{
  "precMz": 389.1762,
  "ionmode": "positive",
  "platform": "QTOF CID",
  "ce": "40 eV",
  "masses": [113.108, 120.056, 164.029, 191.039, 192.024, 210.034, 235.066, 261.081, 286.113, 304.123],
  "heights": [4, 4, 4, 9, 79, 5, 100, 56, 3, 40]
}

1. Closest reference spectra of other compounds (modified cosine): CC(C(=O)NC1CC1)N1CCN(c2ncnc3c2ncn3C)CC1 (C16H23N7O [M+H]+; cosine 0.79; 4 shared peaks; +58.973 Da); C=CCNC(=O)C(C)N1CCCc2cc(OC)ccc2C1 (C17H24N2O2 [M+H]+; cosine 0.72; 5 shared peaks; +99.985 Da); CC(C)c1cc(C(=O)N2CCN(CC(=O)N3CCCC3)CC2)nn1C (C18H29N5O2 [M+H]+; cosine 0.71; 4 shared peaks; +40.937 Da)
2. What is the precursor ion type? [M+H]+
3. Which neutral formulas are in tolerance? C18H24N6O2S (+2.0 ppm), C19H26F2O6 (-2.1 ppm), C20H33ClOS2 (+7.2 ppm); 107 CHNOPSFCl formulas within 10 ppm
4. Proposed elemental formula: C18H24N6O2S
5. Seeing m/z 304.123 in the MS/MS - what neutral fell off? C4H7NO
6. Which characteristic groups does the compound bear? amide; tertiary amine; piperazine; pyrazole; thiazole
7. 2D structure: CC(C(=O)NC1CC1)N1CCN(C(=O)c2csc(-c3cnn(C)c3)n2)CC1
